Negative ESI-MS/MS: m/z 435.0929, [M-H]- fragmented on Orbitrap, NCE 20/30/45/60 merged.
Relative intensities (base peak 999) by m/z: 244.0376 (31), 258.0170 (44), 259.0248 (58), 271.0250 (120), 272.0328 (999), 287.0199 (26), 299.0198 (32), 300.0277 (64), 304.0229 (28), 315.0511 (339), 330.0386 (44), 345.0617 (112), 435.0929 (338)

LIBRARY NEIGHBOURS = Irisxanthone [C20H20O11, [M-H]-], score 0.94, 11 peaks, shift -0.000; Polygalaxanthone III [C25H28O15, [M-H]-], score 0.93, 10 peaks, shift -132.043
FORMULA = C20H20O11
FRAGMENTS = 345.0617 C17H13O8-, 315.0511 C16H11O7-, 300.0277 C15H8O7-, 272.0328 C14H8O6-, 271.0250 C14H7O6-
NAME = 7-O-Methylmangiferin
SMILES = C1(c2c(O)cc3oc4cc(O)c(OC)cc4c(=O)c3c2O)OC(CO)C(O)C(O)C1O
